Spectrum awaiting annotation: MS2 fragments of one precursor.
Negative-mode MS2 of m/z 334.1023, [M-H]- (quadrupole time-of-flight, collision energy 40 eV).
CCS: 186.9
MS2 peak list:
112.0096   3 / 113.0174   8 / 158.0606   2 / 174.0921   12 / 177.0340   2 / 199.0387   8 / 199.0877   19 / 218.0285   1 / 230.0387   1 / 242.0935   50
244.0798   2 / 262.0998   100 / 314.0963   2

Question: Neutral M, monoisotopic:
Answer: 335.1104
Question: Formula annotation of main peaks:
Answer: 199.0877 C12H11N2O-; 174.0921 C11H12NO-; 113.0174 C4H5N2S-; 112.0096 C4H4N2S-
Question: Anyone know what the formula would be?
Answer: C16H18FN3O2S
Question: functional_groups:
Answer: amide, benzene ring, thiazole, aryl fluoride
Question: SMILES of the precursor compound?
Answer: Cc1cnc(NC(=O)c2ccc(NC(=O)CC(C)C)c(F)c2)s1
